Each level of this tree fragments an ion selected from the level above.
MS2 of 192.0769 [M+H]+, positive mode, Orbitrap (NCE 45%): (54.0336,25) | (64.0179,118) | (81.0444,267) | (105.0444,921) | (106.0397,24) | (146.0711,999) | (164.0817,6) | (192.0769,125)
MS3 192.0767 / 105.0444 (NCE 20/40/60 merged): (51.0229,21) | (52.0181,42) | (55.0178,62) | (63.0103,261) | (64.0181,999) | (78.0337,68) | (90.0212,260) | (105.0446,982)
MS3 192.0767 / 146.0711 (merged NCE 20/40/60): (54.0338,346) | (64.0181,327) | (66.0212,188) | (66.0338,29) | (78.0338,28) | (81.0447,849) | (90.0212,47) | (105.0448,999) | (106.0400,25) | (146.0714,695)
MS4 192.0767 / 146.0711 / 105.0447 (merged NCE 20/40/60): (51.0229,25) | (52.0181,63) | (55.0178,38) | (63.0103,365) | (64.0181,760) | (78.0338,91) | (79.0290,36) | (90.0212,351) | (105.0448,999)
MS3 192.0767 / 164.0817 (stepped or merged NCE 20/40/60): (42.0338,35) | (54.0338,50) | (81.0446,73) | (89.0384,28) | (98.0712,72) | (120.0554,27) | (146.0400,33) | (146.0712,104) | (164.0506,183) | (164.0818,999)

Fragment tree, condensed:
C9H10N3O2+, minus CH2O2 gives C8H8N3+, minus C2H3N gives C6H5N2+
C9H10N3O2+, minus CO gives C8H10N3O+
FORMULA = C9H9N3O2
SMILES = Cc1cc(C(=O)O)n2nc(C)cc2n1
